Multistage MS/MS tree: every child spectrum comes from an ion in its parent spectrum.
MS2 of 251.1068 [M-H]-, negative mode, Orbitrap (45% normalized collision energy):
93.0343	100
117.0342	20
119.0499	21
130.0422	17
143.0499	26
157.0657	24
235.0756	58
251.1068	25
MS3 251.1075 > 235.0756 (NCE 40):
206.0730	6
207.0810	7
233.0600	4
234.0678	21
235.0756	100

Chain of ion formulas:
C17H15O2- -(CH4)-> C16H11O2-
Q: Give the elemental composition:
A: C17H16O2
Q: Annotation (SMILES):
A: C=CC(C=Cc1ccc(O)cc1)c1ccc(O)cc1
Q: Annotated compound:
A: (-)-nyasol
Q: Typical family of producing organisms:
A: Asparagaceae
